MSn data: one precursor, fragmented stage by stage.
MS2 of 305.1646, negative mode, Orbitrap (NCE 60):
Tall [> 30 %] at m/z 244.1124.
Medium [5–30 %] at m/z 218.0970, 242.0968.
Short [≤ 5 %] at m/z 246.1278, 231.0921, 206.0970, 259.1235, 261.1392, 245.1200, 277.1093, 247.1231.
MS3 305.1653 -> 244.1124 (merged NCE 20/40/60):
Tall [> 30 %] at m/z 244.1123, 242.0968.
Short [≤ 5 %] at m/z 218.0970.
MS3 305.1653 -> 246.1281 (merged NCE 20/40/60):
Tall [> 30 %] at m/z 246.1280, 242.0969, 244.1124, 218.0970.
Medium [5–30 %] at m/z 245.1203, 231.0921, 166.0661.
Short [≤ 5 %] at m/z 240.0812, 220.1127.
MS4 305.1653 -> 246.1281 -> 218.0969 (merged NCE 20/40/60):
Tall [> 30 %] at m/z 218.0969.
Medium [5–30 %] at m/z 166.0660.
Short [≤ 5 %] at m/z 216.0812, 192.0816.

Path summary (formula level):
C20H21N2O- -(C2H7NO)-> C18H14N-
C20H21N2O- -(C2H5NO)-> C18H16N- -(C2H4)-> C16H12N-
What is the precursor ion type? [M-H]-
What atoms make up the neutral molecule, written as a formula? C20H22N2O
Class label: Indoles and derivatives / Carbazoles
Give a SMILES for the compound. OCCNC1CCCc2c1[nH]c1ccc(-c3ccccc3)cc21
Compound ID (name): CASIN
